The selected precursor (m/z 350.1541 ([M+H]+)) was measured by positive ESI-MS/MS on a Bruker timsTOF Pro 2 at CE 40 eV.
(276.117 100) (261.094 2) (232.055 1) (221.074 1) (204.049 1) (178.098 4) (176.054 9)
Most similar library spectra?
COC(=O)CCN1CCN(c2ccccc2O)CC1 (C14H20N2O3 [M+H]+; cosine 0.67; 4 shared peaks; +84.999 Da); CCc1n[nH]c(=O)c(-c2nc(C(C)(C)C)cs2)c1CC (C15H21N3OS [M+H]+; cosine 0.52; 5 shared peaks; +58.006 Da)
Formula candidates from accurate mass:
C9H25ClFN7O2S (+1.5 ppm), C17H23N3O3S (+2.3 ppm), C16H22F3NO4 (-9.4 ppm); 60 CHNOPSFCl formulas within 10 ppm
What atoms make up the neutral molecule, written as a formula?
C17H23N3O3S
Candidate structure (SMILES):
CCOC(=O)C(C)(C)c1csc(-c2c(CC)c(CC)n[nH]c2=O)n1
Compound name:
ethyl 2-[2-(5,6-diethyl-3-oxo-2,3-dihydropyridazin-4-yl)-1,3-thiazol-4-yl]-2-methylpropanoate
